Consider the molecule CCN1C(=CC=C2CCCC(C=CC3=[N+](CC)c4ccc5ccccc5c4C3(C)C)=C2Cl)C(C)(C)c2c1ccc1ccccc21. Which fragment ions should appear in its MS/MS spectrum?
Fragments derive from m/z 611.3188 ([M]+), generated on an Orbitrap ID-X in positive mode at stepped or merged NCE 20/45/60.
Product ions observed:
# major (>30%)
222.1280 [C16H16N+], 234.1281 [C17H16N+], 336.1753 [C25H22N+], 581.2718 [C40H38ClN2+], 611.3190 [C42H44ClN2+]
# moderate (5-30%)
182.0965 [C13H12N+], 194.0966 [C14H12N+], 208.1123 [C15H14N+], 219.1044 [C16H13N+], 224.1437 [C16H18N+], 233.1203 [C17H15N+], 236.1437 [C17H18N+], 258.1279 [C19H16N+], 272.1439 [C20H18N+], 298.1599 [C22H20N+], 308.1442 [C23H18N+], 312.1755 [C23H22N+], 321.1518 [C24H19N+], 322.1601 [C24H20N+], 545.2952 [C40H37N2+]
